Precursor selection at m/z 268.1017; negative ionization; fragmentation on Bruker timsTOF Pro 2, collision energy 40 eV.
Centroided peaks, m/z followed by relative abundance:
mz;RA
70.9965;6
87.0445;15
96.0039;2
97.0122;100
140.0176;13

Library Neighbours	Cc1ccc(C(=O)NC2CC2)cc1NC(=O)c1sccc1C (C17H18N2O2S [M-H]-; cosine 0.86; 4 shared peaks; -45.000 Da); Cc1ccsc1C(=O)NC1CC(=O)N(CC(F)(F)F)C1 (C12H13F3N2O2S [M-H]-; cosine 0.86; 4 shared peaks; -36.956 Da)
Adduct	[M-H]-
Candidate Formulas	C13H19NO3S (+1.5 ppm), C11H21F2NS2 (+2.3 ppm), C8H14F3N5O2 (-3.7 ppm), C10H17F2NO5 (+5.6 ppm), C11H16FN5S (-7.7 ppm); 16 CHNOPSFCl formulas within 10 ppm
Formula	C13H19NO3S
Fragments	140.0176 C6H6NOS-; 97.0122 C5H5S-; 87.0445 C4H7O2-
Rdbe	5
Smiles	Cc1ccsc1C(=O)NC(C)(C)C(C)(C)C(=O)O
